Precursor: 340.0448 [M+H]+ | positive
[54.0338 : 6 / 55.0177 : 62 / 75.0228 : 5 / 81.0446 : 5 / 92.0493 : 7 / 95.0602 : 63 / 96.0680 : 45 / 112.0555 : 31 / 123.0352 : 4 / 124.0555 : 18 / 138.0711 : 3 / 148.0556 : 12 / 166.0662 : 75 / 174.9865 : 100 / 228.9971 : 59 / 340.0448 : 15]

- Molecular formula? C14H15BrFN3O
- What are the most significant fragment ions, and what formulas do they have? 228.9971 C8H10BrN2O+; 174.9865 C5H8BrN2+; 166.0662 C9H9FNO+; 95.0602 C5H7N2+; 55.0177 C3H3O+
- Candidate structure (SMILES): Cc1nn(CCC(=O)Nc2ccc(F)cc2)c(C)c1Br
- Instrument: Orbitrap ID-X, MSn scans merged into one pseudo-MS2
- Collision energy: NCE 20/30/40/60 merged
